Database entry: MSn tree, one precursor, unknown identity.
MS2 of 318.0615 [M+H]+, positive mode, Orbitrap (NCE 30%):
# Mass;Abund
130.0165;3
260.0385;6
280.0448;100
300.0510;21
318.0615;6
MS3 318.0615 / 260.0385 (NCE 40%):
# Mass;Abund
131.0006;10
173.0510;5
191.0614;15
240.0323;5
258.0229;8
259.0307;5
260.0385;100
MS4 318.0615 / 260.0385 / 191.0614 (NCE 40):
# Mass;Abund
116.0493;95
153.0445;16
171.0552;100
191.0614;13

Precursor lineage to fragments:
C13H12ClF3N3O+, minus F2H4O gives C13H8ClFN3+
{"formula": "C13H11ClF3N3O", "smiles": "c1nc(NCC(O)(c2ccccc2)C(F)(F)F)ncc1Cl"}
